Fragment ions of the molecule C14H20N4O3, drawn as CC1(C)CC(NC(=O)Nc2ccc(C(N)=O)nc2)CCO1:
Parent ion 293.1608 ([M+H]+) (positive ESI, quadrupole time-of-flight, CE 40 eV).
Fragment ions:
data <- data.frame(Mz = c(66.0341, 93.0451, 95.0859, 119.0245, 121.0402, 136.0505, 147.0197, 162.0672),
  rel_int = c(3, 100, 2, 8, 23, 7, 6, 3),
  ion = c("C4H4N+", "C5H5N2+", "C7H11+", "C6H3N2O+", "C6H5N2O+", "C6H6N3O+", "C7H3N2O2+", "C8H8N3O+"))
